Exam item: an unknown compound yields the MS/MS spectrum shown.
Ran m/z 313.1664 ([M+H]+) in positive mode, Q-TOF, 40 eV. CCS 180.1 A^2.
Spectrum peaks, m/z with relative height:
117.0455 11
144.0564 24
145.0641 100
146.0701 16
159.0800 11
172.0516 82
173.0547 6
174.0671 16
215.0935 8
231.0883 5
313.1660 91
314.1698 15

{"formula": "C17H20N4O2", "smiles": "Nc1ncnc2cc(C(=O)N3CCOCC3CC3CC3)ccc12"}
